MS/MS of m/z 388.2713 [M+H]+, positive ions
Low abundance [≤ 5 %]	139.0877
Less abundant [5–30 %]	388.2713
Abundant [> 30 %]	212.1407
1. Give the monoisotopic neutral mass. 387.2634
2. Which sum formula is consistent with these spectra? C21H33N5O2
3. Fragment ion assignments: 212.1407 C10H18N3O2+, 139.0877 C7H11N2O+
4. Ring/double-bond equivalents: 8
5. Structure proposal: CN(C)C(=O)CN1CCC(NC(=O)N2CCC(Cc3cccnc3)CC2)CC1
6. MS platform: Bruker timsTOF Pro 2
7. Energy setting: 20 eV
8. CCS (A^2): 192.6
